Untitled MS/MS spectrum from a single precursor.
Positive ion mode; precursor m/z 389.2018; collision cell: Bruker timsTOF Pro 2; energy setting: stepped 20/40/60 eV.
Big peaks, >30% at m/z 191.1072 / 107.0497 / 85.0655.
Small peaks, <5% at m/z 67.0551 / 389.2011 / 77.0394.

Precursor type [M+H]+; M(neutral) = 389.2018 - 1.0073 = 388.1945 Da.
Taking C20H28N4O2S from the 84 candidates at 10 ppm (+3.2 ppm error, RDBE 9).
Major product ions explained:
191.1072 C12H15O2+, loss of C8H14N4S
107.0497 C7H7O+, loss of C13H22N4OS; hydroxybenzyl
85.0655 C5H9O+, loss of C15H20N4OS
67.0551 C5H7+, loss of C15H22N4O2S
Observed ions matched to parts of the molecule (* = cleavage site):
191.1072 *Cc1ccc(OCC2CCCO2)cc1
85.0655 *CC1CCCO1
Identified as Cc1nsc(N2CCCN(Cc3ccc(OCC4CCCO4)cc3)CC2)n1 (molecular formula C20H28N4O2S).
